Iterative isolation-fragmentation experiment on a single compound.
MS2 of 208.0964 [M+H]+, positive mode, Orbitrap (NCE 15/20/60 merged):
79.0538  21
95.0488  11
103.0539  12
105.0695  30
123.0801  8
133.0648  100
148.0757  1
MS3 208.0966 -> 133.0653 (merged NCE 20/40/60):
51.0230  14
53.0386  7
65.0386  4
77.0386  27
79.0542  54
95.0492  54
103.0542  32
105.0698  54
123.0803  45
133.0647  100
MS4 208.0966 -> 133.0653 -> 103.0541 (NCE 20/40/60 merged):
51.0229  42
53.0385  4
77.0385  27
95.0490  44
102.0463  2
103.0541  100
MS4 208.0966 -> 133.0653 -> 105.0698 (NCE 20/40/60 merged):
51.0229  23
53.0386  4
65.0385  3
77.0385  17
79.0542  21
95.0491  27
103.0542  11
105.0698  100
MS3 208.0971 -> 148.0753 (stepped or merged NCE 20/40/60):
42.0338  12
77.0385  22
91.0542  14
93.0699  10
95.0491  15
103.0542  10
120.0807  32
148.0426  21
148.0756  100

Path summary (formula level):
C11H14NO3+ -(C2H5NO2)-> C9H9O+ -(CH2O)-> C8H7+
C11H14NO3+ -(C2H5NO2)-> C9H9O+ -(CO)-> C8H9+
C11H14NO3+ -(C2H4O2)-> C9H10NO+
1. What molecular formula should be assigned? C11H13NO3
2. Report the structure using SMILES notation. Cc1cc(C)cc(C(=O)NCC(=O)O)c1
3. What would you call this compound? 3,5-dimethylbenzoic acid glycine
